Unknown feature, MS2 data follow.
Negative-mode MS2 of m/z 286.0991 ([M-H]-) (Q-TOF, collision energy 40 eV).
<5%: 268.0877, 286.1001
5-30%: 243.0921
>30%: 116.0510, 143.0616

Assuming [M-H]-, what neutral mass results? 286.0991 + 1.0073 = 287.1064 Da.
Exam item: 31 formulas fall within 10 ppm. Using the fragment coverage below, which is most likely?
C18H13N3O +1.8 ppm, 100%
C15H14FN3O2 -2.2 ppm, 100%
C8H11F2N9O +3.2 ppm, 100%
C16H18NO2P -4.0 ppm, 100%
Tied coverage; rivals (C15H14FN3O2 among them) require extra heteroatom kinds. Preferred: C18H13N3O, +1.8 ppm, RDBE 14.
MS2 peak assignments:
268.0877 C18H10N3-, loss of water (H2O)
143.0616 C9H7N2-, loss of C9H5NO
116.0510 C8H6N-, loss of C10H6N2O
Bond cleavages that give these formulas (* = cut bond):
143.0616 *Nc1cnc2ccccc2c1
116.0510 *c1cccc2[nH]ccc12
Final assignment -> N-(quinolin-3-yl)-1H-indole-4-carboxamide, C18H13N3O, C(=O)(Nc1cnc2ccccc2c1)c1cccc2[nH]ccc12
